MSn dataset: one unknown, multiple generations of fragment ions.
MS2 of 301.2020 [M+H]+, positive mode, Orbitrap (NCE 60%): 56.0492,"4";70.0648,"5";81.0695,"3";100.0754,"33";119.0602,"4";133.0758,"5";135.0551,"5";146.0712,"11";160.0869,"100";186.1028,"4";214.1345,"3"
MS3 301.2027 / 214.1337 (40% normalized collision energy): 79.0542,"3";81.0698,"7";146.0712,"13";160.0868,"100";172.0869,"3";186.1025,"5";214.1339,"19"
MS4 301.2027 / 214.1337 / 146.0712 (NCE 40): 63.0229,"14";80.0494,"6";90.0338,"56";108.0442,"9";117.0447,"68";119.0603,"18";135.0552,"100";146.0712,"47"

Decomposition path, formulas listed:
C17H25N4O+, minus C4H9NO gives C13H16N3+, minus C5H8 gives C8H8N3+
Provide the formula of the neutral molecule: C17H24N4O. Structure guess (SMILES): Cc1nc(N2CCCC(CN3CCOCC3)C2)ccc1C#N.
